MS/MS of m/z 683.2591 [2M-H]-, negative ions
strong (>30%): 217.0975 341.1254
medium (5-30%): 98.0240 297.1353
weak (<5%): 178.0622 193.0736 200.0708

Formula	C17H18N4O4
Fragments	341.1254 C17H17N4O4-, 297.1353 C16H17N4O2-, 217.0975 C12H13N2O2-, 200.0708 C12H10NO2-, 193.0736 C8H9N4O2-, 98.0240 C4H4NO2-
Groups	carboxylic acid, amide, lactam, benzene ring, pyrazole
Smiles	O=C(O)Cn1ccc(NC(=O)C2CC(=O)N(Cc3ccccc3)C2)n1
Instrument	Bruker timsTOF Pro 2
Collision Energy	stepped 20/40/60 eV
Ccs	252.0
